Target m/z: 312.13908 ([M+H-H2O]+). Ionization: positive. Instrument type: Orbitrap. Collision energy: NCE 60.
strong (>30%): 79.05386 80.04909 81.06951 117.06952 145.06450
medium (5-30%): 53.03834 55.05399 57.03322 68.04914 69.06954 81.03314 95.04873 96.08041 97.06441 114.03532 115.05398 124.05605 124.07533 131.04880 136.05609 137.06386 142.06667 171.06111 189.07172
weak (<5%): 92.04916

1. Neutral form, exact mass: 329.1435
2. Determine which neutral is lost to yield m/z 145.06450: C7H10BNO3
3. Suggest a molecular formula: C17H20BNO5
4. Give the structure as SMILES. O=C(NC(Cc1coc2ccccc12)B(O)O)C1CC2CCC1O2
